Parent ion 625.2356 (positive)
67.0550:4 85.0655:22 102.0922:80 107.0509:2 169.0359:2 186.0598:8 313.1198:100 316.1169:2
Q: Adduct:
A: [2M+H]+
Q: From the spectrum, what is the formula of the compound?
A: C14H20N2O4S
Q: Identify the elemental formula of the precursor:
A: C28H41N4O8S2+
Q: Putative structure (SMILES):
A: C(NC(=O)NCC1CCCO1)c1ccc(S(C)(=O)=O)cc1
Q: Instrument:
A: Bruker timsTOF Pro 2
Q: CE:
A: stepped 20/40/60 eV
Q: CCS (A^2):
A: 236.7
